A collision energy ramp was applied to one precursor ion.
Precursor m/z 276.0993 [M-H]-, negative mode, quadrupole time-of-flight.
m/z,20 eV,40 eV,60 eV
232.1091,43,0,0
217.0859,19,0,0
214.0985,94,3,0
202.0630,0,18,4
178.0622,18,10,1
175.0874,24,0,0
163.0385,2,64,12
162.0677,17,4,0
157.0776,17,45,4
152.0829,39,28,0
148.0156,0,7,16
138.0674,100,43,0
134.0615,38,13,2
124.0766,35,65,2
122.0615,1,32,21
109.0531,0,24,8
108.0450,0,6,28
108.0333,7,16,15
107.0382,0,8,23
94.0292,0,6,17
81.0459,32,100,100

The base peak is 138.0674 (C6H8N3O-) when the collision energy is low and 81.0459 (C4H5N2-) when it is high.
formula: C13H15N3O4
name: 2-methyl-5-{[N-methyl-1-(5-methyl-1H-pyrazol-3-yl)formamido]methyl}furan-3-carboxylic acid
smiles: Cc1cc(C(=O)N(C)Cc2cc(C(=O)O)c(C)o2)n[nH]1
